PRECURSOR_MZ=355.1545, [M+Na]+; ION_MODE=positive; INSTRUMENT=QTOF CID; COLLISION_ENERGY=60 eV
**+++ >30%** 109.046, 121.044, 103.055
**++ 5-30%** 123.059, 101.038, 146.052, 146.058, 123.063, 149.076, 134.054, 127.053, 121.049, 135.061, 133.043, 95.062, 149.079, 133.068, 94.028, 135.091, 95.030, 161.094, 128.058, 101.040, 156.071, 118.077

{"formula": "C17H21FN4O2", "rdbe": "9", "groups": "amide; benzene ring; aryl fluoride", "smiles": "n1nc(CN(C)C(C)=O)cn1C1(c2ccc(F)cc2)CCOCC1", "name": "N-({1-[4-(4-fluorophenyl)oxan-4-yl]-1H-1,2,3-triazol-4-yl}methyl)-N-methylacetamide"}
